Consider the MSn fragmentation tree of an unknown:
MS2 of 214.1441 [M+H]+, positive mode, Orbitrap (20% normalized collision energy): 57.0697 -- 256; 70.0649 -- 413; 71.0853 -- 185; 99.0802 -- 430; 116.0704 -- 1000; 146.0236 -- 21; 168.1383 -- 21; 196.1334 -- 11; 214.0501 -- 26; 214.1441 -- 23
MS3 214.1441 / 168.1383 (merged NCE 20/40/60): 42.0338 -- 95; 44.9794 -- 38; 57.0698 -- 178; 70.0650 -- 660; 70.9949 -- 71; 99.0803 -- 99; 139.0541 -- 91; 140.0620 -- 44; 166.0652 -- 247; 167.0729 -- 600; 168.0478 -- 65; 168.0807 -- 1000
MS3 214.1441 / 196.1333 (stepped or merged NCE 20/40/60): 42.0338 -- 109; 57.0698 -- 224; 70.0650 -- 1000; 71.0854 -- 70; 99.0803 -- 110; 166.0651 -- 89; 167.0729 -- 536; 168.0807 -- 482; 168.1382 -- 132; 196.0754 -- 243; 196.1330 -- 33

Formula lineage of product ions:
C11H20NO3+, minus CH2O2 gives C10H18NO+
C11H20NO3+, minus H2O gives C11H18NO2+
1. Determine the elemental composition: C11H19NO3
2. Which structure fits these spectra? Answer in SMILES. CC(C)(C)CC(=O)NC1(C(=O)O)CCC1
